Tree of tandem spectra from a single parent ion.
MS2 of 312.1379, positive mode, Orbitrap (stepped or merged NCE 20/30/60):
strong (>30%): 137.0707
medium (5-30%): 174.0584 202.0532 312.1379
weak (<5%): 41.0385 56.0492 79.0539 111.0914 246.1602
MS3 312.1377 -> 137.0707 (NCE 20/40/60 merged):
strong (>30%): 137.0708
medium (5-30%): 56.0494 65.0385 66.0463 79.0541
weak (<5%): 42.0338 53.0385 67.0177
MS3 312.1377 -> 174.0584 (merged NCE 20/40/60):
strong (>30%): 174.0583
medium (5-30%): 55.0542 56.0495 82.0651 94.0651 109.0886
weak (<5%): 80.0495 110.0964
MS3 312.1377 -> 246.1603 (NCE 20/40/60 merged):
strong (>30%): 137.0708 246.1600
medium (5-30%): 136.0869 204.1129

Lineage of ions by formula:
C14H22N3O3S+ -(C7H13NO2S)-> C7H9N2O+
C14H22N3O3S+ -(C7H10N2O)-> C7H12NO2S+
C14H22N3O3S+ -(H2O2S)-> C14H20N3O+
1. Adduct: [M+H]+
2. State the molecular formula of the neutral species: C14H21N3O3S
3. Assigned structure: n1(C)nc(C)c(C(=O)N(CC=C)C2CCS(=O)(=O)C2)c1C
4. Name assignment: N-(1,1-dioxo-1lambda6-thiolan-3-yl)-1,3,5-trimethyl-N-(prop-2-en-1-yl)-1H-pyrazole-4-carboxamide
